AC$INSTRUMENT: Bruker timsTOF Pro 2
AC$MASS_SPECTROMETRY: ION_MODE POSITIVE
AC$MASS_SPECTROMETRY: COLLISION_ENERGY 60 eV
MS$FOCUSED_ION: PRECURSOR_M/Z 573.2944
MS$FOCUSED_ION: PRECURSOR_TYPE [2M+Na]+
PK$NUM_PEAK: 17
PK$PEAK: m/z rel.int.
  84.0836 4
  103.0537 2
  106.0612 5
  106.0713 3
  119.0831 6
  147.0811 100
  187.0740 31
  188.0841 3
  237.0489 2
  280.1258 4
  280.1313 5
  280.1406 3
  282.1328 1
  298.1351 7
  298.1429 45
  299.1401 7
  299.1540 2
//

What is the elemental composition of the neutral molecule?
C16H21NO3
Candidate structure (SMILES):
c1(C)cc(C)cc(C)c1C(=O)N1CCCCC1C(=O)O
